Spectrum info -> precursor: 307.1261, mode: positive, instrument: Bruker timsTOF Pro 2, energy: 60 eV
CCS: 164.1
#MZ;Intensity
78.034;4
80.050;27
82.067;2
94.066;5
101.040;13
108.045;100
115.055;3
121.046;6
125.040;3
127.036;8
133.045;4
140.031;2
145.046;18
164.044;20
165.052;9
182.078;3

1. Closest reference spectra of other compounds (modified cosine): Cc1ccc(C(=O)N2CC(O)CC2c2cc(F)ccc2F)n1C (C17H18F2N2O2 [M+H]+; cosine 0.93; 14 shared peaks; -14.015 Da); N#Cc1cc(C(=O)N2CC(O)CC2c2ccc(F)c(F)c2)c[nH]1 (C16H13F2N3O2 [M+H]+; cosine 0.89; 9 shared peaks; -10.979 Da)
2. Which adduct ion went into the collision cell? [M+H]+
3. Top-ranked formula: C16H16F2N2O2
4. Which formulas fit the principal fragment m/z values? 165.052 C10H7F2+; 164.044 C10H6F2+; 133.045 C9H6F+; 127.036 C7H5F2+; 80.050 C5H6N+; 78.034 C5H4N+
5. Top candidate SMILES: O=C(c1[nH]ccc1C)N1CC(O)CC1c1cc(F)ccc1F
